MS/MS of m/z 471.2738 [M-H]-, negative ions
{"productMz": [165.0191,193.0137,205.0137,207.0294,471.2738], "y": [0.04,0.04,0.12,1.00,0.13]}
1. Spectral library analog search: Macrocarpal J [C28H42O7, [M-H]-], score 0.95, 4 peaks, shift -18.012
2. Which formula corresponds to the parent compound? C28H40O6
3. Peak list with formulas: 207.0294 C10H7O5-, 205.0137 C10H5O5-, 193.0137 C9H5O5-
4. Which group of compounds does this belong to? Prenol lipids / Sesquiterpenoids
5. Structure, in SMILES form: O=Cc1c(O)c(C=O)c(O)c(C(CC(C)C)C2(C)CCC3C2C2C(CCC3(C)O)C2(C)C)c1O
6. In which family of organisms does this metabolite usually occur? Myrtaceae
7. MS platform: Orbitrap ID-X
8. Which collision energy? stepped or merged NCE 20/60
